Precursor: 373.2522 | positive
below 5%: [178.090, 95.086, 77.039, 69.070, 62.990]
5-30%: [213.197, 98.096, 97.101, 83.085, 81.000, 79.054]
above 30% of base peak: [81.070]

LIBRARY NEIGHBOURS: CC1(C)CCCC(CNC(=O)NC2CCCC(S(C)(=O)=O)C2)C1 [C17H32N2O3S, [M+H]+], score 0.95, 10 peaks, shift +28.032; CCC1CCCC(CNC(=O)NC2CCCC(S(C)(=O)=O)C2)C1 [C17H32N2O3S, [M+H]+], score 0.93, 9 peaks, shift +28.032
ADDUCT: [M+H]+
CANDIDATE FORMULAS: C17H30F2N6O (0.0 ppm), C19H33F5O (-0.6 ppm), C19H36N2O3S (+0.7 ppm), C16H32N6O4 (-9.6 ppm); 29 CHNOPSFCl formulas within 10 ppm
FORMULA: C19H36N2O3S
FRAGMENTS: 213.197 C12H25N2O+; 178.090 C7H16NO2S+; 98.096 C6H12N+; 97.101 C7H13+; 83.085 C6H11+; 81.070 C6H9+; 81.000 CH5O2S+; 79.054 C6H7+
SMILES: CC1CC(CCNC(=O)NC2CCCC(S(C)(=O)=O)C2)CC(C)(C)C1
INSTRUMENT: Bruker timsTOF Pro 2
COLLISION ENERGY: 60 eV
CCS: 194.9
